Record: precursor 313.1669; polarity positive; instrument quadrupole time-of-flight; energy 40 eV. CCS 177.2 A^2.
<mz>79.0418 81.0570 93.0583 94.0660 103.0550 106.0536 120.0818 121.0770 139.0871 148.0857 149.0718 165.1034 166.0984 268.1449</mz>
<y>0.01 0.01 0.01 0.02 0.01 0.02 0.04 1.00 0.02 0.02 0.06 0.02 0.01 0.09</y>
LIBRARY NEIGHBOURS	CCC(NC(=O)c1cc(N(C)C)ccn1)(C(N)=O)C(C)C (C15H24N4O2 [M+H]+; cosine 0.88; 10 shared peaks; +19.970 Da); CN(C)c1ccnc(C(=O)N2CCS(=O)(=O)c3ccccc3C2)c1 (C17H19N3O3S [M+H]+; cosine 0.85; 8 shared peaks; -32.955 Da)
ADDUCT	[M+H]+
CANDIDATE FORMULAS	C17H20N4O2 (+3.2 ppm), C13H28O6S (-3.3 ppm), C14H26F2O3S (+8.2 ppm); 31 CHNOPSFCl formulas within 10 ppm
FORMULA	C17H20N4O2
NEUTRAL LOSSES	CH3NO (formamide (or NH3 + CO)) to 268.1449
RDBE	10
NAME	2-{[4-(dimethylamino)pyridin-2-yl]formamido}-2-phenylpropanamide
SMILES	CN(C)c1ccnc(C(=O)NC(C)(C(N)=O)c2ccccc2)c1
